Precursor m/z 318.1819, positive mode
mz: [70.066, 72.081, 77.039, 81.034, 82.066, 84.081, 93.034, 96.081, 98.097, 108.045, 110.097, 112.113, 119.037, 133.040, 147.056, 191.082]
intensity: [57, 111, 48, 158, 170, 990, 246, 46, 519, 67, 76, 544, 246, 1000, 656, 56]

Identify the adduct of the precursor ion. [M+H]+. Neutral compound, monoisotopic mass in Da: 317.1739. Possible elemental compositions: C12H26F3N3OS (-0.8 ppm), C17H23N3O3 (+2.2 ppm), C12H24ClN7O (+4.8 ppm), C17H26ClF2N (+7.7 ppm), C12H21F2N7O (-9.3 ppm); 22 CHNOPSFCl formulas within 10 ppm. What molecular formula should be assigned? C17H23N3O3. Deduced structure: CCN1CCCC(c2nc(-c3ccc(OCCO)cc3)no2)C1. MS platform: Bruker timsTOF Pro 2. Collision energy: 60 eV. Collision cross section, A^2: 192.1.
